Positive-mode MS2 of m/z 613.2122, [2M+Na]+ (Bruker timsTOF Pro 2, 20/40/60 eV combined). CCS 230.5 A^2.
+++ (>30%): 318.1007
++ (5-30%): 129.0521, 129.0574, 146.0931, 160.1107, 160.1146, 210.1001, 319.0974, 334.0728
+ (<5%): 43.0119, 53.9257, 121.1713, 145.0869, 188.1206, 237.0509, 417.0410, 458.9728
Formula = C12H17N5O2S
Groups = sulfone, pyridine
Smiles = Cc1cccnc1Cn1nnc(C(C)(C)S(C)(=O)=O)n1
